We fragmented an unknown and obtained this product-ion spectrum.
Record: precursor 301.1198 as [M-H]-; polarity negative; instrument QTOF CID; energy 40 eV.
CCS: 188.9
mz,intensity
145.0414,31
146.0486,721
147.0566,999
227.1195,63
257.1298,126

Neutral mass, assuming [M-H]-: 301.1198 + 1.0073 = 302.1271 Da.
Of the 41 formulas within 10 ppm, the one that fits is C16H18N2O4 (+1.4 ppm, RDBE 9).
So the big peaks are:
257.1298 C15H17N2O2-, loss of carbon dioxide (CO2)
227.1195 C14H15N2O-, loss of C2H2O3
147.0566 C8H7N2O-, loss of C8H10O3
146.0486 C8H6N2O-, loss of C8H11O3
145.0414 C8H5N2O-, loss of C8H12O3
The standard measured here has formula C16H18N2O4 and structure C1CC2(C(=O)O)CN(c3nc4cc(C)ccc4o3)CC2CO1.
